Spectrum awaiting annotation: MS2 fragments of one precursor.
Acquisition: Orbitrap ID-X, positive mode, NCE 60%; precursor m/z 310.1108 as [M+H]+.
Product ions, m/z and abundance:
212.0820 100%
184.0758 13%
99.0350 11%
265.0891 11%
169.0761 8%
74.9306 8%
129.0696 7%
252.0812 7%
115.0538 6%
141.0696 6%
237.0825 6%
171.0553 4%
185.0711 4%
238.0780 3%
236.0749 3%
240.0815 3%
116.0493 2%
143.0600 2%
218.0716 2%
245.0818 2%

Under [M+H]+, neutral M equals 310.1108 - 1.0073 = 309.1035 Da.
The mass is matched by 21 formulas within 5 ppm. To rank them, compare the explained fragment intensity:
C16H12FN5O +3.0 ppm, 96%
C13H13F2N5O2 -0.7 ppm, 91%
C14H17FN3O2P -2.3 ppm, 83%
m/z 245.0818 -> C15H9N4+ (from C16H12FN5O); no match within C13H13F2N5O2.
With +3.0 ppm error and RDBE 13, C16H12FN5O fits the fragments better than the alternatives.
Explaining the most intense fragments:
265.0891 C15H10FN4+, loss of formamide (or NH3 + CO) (CH3NO)
212.0820 C12H10N3O+, loss of C4H3FN2
171.0553 C10H7N2O+, loss of C6H6FN3
169.0761 C11H9N2+, loss of C5H4FN3O
99.0350 C4H4FN2+, loss of C12H9N3O
These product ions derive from Fc1cncnc1C1(C)NC(=O)c2cc(-c3cn[nH]c3)ccc21, molecular formula C16H12FN5O.
